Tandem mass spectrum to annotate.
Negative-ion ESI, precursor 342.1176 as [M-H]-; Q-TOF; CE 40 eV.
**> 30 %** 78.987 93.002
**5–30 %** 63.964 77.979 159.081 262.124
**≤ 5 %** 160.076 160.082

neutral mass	343.1242
precursor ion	C19H20NO3S-
formula	C19H21NO3S
rdbe	10
groups	amide, sulfone, benzene ring
smiles	CS(=O)(=O)CC(NC(=O)c1ccc2c(c1)CCC2)c1ccccc1
name	N-(2-methanesulfonyl-1-phenylethyl)-2,3-dihydro-1H-indene-5-carboxamide
